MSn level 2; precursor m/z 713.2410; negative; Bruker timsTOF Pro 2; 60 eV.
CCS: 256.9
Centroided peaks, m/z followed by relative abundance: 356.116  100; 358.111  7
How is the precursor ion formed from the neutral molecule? [2M-H]-. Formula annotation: C19H20ClN3O2.
